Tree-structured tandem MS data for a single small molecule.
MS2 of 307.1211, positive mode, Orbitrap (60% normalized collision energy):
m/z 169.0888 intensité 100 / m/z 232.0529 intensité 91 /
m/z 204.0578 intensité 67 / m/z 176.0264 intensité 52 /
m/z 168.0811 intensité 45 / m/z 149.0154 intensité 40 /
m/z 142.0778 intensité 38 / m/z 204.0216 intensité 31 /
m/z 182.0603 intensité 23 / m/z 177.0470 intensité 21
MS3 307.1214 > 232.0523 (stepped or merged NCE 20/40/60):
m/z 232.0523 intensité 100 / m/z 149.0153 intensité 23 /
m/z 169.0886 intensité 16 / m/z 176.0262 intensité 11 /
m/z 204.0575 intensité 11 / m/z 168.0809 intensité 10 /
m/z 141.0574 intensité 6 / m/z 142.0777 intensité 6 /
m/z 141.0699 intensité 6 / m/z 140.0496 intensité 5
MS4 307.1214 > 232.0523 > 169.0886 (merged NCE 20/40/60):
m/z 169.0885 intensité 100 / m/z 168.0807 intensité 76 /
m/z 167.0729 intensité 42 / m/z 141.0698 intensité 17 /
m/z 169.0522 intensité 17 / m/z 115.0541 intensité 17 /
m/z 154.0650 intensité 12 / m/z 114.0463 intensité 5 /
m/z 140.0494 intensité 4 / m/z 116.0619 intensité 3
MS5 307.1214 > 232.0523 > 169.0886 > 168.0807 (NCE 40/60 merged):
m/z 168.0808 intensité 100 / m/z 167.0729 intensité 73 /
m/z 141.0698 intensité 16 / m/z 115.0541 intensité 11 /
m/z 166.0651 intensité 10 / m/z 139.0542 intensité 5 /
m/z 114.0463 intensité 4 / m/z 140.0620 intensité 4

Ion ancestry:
C16H20ClN2O2+ -(C3H9NO)-> C13H11ClNO+ -(CClO)-> C12H11N+ -(H)-> C12H10N+
adduct: [M+H]+
formula: C16H19ClN2O2
smiles: CCn1cc(-c2ccc(Cl)cc2)cc1C(=O)NCCOC
